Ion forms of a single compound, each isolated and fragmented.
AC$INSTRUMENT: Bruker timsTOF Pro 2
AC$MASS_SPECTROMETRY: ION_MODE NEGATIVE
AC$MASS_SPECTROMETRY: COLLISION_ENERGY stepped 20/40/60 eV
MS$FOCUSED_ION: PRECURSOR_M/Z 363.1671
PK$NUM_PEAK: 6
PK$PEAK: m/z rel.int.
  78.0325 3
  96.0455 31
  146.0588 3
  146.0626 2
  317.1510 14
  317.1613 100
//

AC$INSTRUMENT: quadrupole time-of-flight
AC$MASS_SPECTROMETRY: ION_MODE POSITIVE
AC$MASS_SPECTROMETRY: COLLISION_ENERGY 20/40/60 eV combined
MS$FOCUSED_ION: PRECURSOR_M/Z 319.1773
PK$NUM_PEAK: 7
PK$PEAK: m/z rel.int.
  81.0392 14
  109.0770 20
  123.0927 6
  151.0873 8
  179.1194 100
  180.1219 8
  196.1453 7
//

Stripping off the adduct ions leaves 318.1689 from 363.1671 as [M+HCOO]-; 318.1700 from 319.1773 as [M+H]+.
Predicted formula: C16H22N4O3
Formula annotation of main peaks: from the [M+HCOO]- precursor, 317.1613 C16H21N4O3-; 96.0455 C5H6NO-
Proposed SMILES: CCn1cc(C2OCCCC2NC(=O)NCc2ccco2)cn1
